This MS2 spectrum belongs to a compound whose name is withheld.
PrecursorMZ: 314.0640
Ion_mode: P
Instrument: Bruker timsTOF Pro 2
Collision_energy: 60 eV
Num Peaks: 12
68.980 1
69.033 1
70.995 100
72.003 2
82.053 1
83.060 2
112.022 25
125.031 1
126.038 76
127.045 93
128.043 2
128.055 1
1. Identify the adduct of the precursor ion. [M+H]+
2. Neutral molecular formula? C12H15N3O3S2
3. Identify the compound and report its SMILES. CCc1nc(CS(=O)(=O)Cc2noc(C3CC3)n2)cs1
